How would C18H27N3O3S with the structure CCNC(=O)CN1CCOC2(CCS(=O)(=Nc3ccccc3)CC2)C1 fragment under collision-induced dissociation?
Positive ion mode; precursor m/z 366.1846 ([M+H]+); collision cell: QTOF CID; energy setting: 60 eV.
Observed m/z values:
- medium (5 to 30%): 79.055 [C6H7+] 86.060 [C4H8NO+] 96.081 [C6H10N+] 97.065 [C6H9O+] 108.082 [C7H10N+] 109.065 [C7H9O+] 112.076 [C6H10NO+] 124.076 [C7H10NO+] 129.037 [C6H9OS+] 138.092 [C8H12NO+] 171.072 [C8H13NOS+] 184.080 [C9H14NOS+] 202.090 [C9H16NO2S+]
- strong (over 30%): 92.050 [C6H6N+] 140.108 [C8H14NO+] 152.108 [C9H14NO+]
